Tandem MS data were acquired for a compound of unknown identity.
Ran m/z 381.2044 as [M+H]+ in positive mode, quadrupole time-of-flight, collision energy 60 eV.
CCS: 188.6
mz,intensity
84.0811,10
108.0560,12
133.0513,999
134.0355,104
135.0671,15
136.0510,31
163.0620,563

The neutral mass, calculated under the [M+H]+ assumption, is 381.2044 - 1.0073 = 380.1971 Da.
Elemental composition C20H24N6O2 (+2.8 ppm, RDBE 12), picked from 63 formulas within 10 ppm.
Interpretation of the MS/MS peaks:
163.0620 C7H7N4O+, loss of C13H18N2O
134.0355 C6H4N3O+, loss of C14H21N3O
133.0513 C6H5N4+, loss of C14H20N2O2
Which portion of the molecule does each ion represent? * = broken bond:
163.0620 *Cn1cnc2c(cnn2C)c1=O
Confirmed: c1(NC2CCN(C(=O)Cn3cnc4c(cnn4C)c3=O)CC2)cccc(C)c1 (C20H24N6O2).
